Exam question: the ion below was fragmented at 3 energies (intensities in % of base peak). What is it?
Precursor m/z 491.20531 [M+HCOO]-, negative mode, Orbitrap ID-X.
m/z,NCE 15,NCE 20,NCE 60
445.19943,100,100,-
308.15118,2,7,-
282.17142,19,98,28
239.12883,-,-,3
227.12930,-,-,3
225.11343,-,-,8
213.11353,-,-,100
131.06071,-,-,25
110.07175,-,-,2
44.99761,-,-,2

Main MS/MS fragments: 445.19943 C24H25N6O3-
Which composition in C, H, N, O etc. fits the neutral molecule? C24H26N6O3
Inferred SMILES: Cc1ccc(Nc2nc(C)cc(N3CCN(C(=O)Nc4ccc5c(c4)OCO5)CC3)n2)cc1
What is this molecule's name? N-(2H-1,3-BENZODIOXOL-5-YL)-4-{6-METHYL-2-[(4-METHYLPHENYL)AMINO]PYRIMIDIN-4-YL}PIPERAZINE-1-CARBOXAMIDE
